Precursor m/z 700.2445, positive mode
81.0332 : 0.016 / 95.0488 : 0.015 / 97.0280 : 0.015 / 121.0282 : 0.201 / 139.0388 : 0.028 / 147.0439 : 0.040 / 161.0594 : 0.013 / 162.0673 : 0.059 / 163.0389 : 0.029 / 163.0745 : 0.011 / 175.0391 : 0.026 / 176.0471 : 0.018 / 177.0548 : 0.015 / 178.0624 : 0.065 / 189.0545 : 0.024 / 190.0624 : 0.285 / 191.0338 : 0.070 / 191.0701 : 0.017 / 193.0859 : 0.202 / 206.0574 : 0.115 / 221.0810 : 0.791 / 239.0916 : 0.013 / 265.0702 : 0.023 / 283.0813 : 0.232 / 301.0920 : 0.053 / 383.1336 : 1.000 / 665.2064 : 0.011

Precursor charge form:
[M+NH4]+
Neutral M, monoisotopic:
682.2109
Which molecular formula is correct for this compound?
C31H38O17
Any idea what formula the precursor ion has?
C31H42NO17+
MS2 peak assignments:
383.1336 C18H23O9+, 221.0810 C12H13O4+, 190.0624 C11H10O3+
Groups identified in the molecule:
ester, phenol, alcohol, methoxy, glycoside, benzene ring
Structure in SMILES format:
COc1cc(C=CC(=O)OC2C(O)C(CO)OC2(CO)OC2OC(COC(=O)c3ccc(O)cc3)C(O)C(O)C2O)cc(OC)c1OC
Annotated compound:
Tenuifoliside A
Dominant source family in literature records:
Polygalaceae
Instrument:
Orbitrap ID-X
Collision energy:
NCE 15/20/60 merged
